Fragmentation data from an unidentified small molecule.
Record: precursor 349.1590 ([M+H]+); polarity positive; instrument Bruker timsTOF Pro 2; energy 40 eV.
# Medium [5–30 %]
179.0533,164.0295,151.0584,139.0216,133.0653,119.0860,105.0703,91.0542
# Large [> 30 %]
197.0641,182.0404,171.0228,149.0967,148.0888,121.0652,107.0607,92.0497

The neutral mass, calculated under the [M+H]+ assumption, is 349.1590 - 1.0073 = 348.1517 Da.
Mass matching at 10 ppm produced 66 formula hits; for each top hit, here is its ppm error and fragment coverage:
C11H24N8OS2 +0.8 ppm, 100%
C18H24N2O3S +2.8 ppm, 100%
C10H20N8O6 +3.3 ppm, 100%
C13H25ClN6OS +5.2 ppm, 100%
C12H25N6O2PS +5.7 ppm, 100%
Same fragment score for C18H24N2O3S and C10H20N8O6; reported formula C18H24N2O3S (error +2.8 ppm, RDBE 8).
Working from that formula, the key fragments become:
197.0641 C10H13O2S+, loss of C8H12N2O
182.0404 C9H10O2S+, loss of C9H15N2O
151.0584 C9H11S+, loss of C9H14N2O3
149.0967 C10H13O+, loss of C8H12N2O2S
148.0888 C10H12O+, loss of C8H13N2O2S
139.0216 C7H7OS+, loss of C11H18N2O2
121.0652 C8H9O+, loss of C10H16N2O2S
107.0607 C6H7N2+, loss of C12H18O3S
92.0497 C6H6N+, loss of C12H19NO3S
Which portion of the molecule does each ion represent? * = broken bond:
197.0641 *c1ccc(C(C)(C)C)cc1S(*)(=O)=O
149.0967 *Oc1ccc(C(C)(C)C)cc1*
148.0888 *Oc1ccc(C(C)(C)C)cc1*
121.0652 *c1ccc(OCC)c(*)c1
The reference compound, CCOc1ccc(C(C)(C)C)cc1S(=O)(=O)NCc1ccccn1, has the formula C18H24N2O3S.
